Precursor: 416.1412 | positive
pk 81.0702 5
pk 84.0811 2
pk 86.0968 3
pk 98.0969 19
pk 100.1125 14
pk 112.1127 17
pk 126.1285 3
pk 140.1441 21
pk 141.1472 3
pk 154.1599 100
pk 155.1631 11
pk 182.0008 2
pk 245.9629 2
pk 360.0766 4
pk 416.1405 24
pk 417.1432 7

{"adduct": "[M+H]+", "formula": "C18H26ClN3O4S", "fragments": "360.0766 C14H19ClN3O4S+; 154.1599 C10H20N+; 140.1441 C9H18N+; 112.1127 C7H14N+; 100.1125 C6H14N+; 98.0969 C6H12N+; 86.0968 C5H12N+; 81.0702 C6H9+", "neutral_losses": "C4H8 (butene) to 360.0766", "smiles": "C1CCN(CCCC)C(CNS(=O)(=O)c2cc3c(cc2Cl)NC(=O)CO3)C1", "name": "N-[(1-butylpiperidin-2-yl)methyl]-6-chloro-3-oxo-3,4-dihydro-2H-1,4-benzoxazine-7-sulfonamide", "instrument": "Bruker timsTOF Pro 2", "collision_energy": "40 eV", "ccs": "197.4"}
